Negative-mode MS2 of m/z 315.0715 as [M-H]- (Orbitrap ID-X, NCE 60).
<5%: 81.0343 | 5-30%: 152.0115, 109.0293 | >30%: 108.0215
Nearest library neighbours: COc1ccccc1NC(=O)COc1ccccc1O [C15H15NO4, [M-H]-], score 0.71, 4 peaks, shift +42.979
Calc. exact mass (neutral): 316.0794
MolecularFormula: C13H16O9
Classification: Carbohydrates and carbohydrate conjugates
Structure, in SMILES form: O=C(O)c1cc(OC2OC(CO)C(O)C(O)C2O)ccc1O
